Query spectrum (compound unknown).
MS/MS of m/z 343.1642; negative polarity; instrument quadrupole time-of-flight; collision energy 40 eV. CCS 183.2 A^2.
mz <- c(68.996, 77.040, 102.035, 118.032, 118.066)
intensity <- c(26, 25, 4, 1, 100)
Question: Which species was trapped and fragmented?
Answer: [M-H]-
Question: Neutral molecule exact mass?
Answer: 344.1712
Question: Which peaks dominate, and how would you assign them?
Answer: 118.066 C8H8N-; 77.040 C6H5-; 68.996 CF3-
Question: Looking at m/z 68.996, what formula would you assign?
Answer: CF3-
Question: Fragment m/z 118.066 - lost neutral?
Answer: C9H14F3NO2
Question: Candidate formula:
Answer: C17H23F3N2O2
Question: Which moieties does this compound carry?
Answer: alcohol; urea; benzene ring; trifluoromethyl
Question: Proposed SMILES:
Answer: CC(NC(=O)NC1CCC(CO)CC1)(c1ccccc1)C(F)(F)F
